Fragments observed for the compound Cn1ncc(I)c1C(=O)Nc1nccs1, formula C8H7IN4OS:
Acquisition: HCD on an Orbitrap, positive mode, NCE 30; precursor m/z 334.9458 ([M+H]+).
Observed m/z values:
```
109.0394:4 C5H5N2O+
126.9958:66 C4H3N2OS+
175.0614:3
208.0413:2 C8H8N4OS+
208.9570:11 C4H6IN2+
234.9363:100 C5H4IN2O+
316.9352:6 C8H6IN4S+
334.9456:14 C8H8IN4OS+
```
